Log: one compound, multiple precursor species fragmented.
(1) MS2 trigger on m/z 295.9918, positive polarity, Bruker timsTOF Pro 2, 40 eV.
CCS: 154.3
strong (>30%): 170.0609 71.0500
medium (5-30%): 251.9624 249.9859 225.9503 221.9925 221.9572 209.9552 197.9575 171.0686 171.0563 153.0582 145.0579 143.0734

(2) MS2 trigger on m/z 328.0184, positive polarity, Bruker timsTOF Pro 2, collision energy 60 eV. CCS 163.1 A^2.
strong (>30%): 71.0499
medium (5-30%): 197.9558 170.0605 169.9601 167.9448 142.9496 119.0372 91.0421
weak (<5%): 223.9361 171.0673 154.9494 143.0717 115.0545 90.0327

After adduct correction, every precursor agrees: 327.0107 from 295.9918 as [M+H-CH3OH]+; 327.0111 from 328.0184 as [M+H]+.
{"formula": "C13H14BrNO4", "fragments": "from the [M+H]+ precursor, 197.9558 C7H5BrNO+, 170.0605 C11H8NO+, 169.9601 C6H5BrN+, 167.9448 C6H3BrN+, 71.0499 C4H7O+", "smiles": "COC(=O)c1ccc(Br)cc1NC(=O)C1CCCO1"}
